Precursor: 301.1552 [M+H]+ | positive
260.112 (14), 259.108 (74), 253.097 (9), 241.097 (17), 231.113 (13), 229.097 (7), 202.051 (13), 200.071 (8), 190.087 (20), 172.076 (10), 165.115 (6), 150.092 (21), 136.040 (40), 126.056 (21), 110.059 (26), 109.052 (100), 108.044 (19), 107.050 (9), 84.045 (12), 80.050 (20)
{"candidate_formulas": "C10H26ClN4O2P (-0.9 ppm), C17H20N2O3 (+1.8 ppm), C15H25O4P (-3.7 ppm), C9H24N4O5S (+3.9 ppm), C11H21N6O2P (+5.2 ppm); 33 CHNOPSFCl formulas within 10 ppm", "formula": "C17H20N2O3", "rdbe": "9", "smiles": "Cc1cc(O)c(C(C)C)cc1NC(=O)c1ccn(C)c(=O)c1", "instrument": "Bruker timsTOF Pro 2", "collision_energy": "40 eV", "ccs": "173.8"}
